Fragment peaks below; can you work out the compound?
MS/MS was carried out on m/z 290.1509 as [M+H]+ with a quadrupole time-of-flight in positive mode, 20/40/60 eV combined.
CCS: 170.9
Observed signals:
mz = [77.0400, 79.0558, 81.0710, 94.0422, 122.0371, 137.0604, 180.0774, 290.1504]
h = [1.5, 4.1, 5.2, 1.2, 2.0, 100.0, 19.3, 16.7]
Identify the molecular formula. C15H19N3O3. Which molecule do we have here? 5-[1-(5-ethyl-4-methylfuran-2-carbonyl)pyrrolidin-3-yl]-3-methyl-1,2,4-oxadiazole. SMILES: CCc1oc(C(=O)N2CCC(c3nc(C)no3)C2)cc1C.
